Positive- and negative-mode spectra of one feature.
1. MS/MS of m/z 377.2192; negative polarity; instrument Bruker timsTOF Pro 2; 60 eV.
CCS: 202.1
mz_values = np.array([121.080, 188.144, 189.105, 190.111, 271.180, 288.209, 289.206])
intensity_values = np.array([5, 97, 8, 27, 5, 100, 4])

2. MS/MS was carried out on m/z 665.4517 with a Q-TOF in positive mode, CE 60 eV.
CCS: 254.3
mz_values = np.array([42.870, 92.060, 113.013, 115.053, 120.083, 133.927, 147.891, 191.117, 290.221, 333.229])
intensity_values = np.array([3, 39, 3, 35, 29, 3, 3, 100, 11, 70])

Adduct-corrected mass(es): 332.2210 from 377.2192 as [M+HCOO]-; 332.2222 from 665.4517 as [2M+H]+.
1. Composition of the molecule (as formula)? C18H28N4O2
2. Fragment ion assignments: from the [2M+H]+ precursor, 333.229 C18H29N4O2+; 191.117 C11H15N2O+; 120.083 C8H10N+; 115.053 C9H7+; 92.060 C7H8+
3. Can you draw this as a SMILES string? C(=O)(NCc1ccc(CN2CCCCCC2)cc1)C(C)NC(N)=O
